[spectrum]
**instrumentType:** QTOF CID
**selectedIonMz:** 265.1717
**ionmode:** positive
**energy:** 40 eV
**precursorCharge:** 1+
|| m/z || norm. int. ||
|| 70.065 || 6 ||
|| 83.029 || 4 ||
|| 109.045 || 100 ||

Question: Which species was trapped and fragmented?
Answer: [M+H]+
Question: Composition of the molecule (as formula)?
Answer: C15H21FN2O
Question: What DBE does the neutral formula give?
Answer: 6
Question: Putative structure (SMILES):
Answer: CCN(Cc1cccc(F)c1)C(=O)CC1(N)CCC1
